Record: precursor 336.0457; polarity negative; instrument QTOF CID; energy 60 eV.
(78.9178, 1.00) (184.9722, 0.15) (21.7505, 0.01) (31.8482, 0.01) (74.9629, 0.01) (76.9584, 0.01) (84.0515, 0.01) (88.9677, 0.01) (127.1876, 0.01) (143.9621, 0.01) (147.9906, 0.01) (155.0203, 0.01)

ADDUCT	[M-H]-
FORMULA	C13H16BrN5O
PRECURSOR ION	C13H15BrN5O-
GROUPS	amide, imidazole, pyrazole, aryl bromide
SMILES	Cc1nc(CNC(=O)c2[nH]nc(C3CC3)c2Br)[nH]c1C
